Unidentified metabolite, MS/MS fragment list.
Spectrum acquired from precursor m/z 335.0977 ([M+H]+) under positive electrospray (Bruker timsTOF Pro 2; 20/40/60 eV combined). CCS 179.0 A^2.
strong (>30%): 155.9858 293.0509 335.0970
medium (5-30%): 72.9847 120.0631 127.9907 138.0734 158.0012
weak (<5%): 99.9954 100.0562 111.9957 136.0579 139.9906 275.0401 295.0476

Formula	C14H17ClF2N2O3
Smiles	CC(C)Oc1ncc(C(=O)N2CCC(O)(C(F)F)C2)cc1Cl
Name	1-[5-chloro-6-(propan-2-yloxy)pyridine-3-carbonyl]-3-(difluoromethyl)pyrrolidin-3-ol
